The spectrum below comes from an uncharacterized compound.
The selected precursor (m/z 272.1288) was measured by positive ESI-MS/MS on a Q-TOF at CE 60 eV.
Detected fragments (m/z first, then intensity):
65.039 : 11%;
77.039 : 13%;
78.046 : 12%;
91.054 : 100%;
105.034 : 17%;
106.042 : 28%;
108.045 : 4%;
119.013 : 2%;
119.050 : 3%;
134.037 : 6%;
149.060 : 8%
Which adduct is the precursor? [M+H]+. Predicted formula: C16H17NO3. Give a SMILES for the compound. COc1ccc(NC(=O)c2cccc(C)c2OC)cc1.
